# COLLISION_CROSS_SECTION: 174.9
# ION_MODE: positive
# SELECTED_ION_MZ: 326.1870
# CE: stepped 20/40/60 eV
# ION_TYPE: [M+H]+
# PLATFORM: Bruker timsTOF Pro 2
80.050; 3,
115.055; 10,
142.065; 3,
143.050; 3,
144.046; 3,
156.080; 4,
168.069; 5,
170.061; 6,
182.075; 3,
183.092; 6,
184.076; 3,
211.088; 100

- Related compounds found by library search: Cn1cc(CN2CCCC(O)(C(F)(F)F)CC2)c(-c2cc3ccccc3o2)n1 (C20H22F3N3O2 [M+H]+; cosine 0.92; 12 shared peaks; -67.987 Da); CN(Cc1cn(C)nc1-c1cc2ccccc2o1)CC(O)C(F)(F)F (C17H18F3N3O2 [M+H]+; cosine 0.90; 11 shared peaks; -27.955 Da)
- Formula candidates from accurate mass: C19H23N3O2 (+2.1 ppm), C14H29FNO4P (-6.5 ppm), C17H22F3N3 (+9.7 ppm); 27 CHNOPSFCl formulas within 10 ppm
- Which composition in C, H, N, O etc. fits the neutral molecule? C19H23N3O2
- RDBE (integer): 10
- What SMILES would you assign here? COC1CC(N(C)Cc2cn(C)nc2-c2cc3ccccc3o2)C1
